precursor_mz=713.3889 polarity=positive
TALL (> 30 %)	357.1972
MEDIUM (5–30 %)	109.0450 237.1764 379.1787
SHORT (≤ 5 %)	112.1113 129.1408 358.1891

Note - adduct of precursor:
[2M+H]+
What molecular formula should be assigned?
C21H25FN2O2
Suggested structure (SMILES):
CC(N)C1CCCN(C(=O)c2ccccc2OCc2ccc(F)cc2)C1
Assigned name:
1-(1-{2-[(4-fluorophenyl)methoxy]benzoyl}piperidin-3-yl)ethan-1-amine
Which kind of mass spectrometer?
Bruker timsTOF Pro 2
Which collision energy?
stepped 20/40/60 eV
CCS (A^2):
254.4
